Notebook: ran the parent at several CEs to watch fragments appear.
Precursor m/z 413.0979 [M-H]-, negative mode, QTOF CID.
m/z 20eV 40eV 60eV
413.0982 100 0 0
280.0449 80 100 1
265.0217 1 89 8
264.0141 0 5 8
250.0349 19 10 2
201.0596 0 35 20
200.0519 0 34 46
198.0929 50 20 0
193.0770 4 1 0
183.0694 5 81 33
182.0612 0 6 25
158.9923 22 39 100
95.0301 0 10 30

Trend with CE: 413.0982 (C21H18FN2O4S-) dominant early, 158.9923 (C6H4FO2S-) dominant late.
Formula:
C21H19FN2O4S
SMILES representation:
COc1ccccc1N(CC(=O)Nc1ccccc1)S(=O)(=O)c1ccc(F)cc1
